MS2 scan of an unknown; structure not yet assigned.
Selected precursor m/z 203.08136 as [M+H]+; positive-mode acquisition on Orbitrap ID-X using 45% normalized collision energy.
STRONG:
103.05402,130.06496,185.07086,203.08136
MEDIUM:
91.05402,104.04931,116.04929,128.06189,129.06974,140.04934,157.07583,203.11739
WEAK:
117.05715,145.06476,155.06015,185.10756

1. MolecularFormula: C11H10N2O2
2. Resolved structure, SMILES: Cc1c(-c2ccccc2)n[nH]c1C(=O)O
